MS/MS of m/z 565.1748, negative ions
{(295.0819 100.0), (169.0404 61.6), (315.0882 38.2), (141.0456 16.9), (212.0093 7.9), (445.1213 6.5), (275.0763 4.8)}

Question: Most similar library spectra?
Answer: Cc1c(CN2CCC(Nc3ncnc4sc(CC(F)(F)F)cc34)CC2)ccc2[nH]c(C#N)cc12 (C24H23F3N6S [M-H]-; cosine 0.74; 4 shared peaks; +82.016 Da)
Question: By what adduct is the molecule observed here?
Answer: [M-H]-
Question: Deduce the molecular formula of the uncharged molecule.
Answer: C27H25F3N8OS
Question: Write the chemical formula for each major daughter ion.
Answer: 315.0882 C13H14F3N4S-; 275.0763 C13H12FN4S-; 212.0093 C8H4F2N3S-; 141.0456 C9H5N2-
Question: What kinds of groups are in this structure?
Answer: phenol, tertiary amine, nitrile, benzene ring, indole, piperidine, thiophene
Question: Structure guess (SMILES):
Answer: N#Cc1cc2cc(CN3CCC(Nc4ncnc5sc(CC(F)(F)F)cc45)CC3)c(O)cc2n1Cc1cn[nH]c1
Question: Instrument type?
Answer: Orbitrap ID-X
Question: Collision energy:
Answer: NCE 60
